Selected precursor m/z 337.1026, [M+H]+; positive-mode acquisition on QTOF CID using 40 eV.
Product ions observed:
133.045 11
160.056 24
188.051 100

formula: C16H17FN2O3S
fragments: 188.051 C11H7FNO+; 160.056 C10H7FN+
groups: amide; sulfone; benzene ring; aryl fluoride
smiles: c1(C(=O)N2CC(S(=O)(=O)CC)C2)c[nH]cc1-c1ccc(F)cc1
